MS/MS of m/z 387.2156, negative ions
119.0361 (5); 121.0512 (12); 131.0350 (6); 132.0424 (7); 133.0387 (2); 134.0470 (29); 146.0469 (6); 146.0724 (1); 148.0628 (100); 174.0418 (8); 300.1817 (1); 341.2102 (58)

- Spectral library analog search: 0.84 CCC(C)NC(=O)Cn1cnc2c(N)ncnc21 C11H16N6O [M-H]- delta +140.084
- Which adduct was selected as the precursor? [M+HCOO]-
- Determine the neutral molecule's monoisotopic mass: 342.2168
- Formula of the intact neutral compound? C18H26N6O
- Label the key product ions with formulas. 341.2102 C18H25N6O-; 148.0628 C6H6N5-; 134.0470 C5H4N5-
- What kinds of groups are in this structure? amide, imidazole, pyrimidine
- Structure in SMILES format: C1(C)(C)C2CCC(CCNC(=O)Cn3cnc4c(N)ncnc43)C1C2
- MS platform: Bruker timsTOF Pro 2
- Collision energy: 40 eV
- Collision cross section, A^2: 199.1
